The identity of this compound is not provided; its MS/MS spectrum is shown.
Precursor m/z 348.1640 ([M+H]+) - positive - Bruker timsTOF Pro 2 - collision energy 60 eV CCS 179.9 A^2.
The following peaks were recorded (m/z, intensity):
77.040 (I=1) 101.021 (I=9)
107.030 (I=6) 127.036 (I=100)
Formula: C17H19F2N5O
Top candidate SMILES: Cc1noc2ncnc(N(CCN(C)C)Cc3ccc(F)c(F)c3)c12
